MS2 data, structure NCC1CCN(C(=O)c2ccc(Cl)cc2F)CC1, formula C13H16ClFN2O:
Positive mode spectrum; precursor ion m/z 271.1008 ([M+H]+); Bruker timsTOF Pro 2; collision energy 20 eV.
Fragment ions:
High [>30%]: 156.986 [C7H3ClFO+] 254.075 [C13H14ClFNO+] 271.102 [C13H17ClFN2O+]
Ion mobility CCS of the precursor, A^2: 159.8
